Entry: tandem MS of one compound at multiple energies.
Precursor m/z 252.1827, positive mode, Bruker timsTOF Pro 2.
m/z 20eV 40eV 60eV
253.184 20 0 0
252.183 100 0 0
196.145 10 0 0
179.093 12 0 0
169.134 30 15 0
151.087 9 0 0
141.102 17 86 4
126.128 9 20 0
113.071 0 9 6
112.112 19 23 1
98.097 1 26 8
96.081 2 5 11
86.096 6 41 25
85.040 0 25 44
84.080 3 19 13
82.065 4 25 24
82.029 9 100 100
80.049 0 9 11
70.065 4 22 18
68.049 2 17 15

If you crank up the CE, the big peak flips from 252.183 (C12H22N5O+) to 82.029 (C4H4NO+).
{"adduct": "[M+H]+", "formula": "C12H21N5O", "smiles": "CCN(CC)C1CCN(C(=O)c2cnnn2C)C1"}
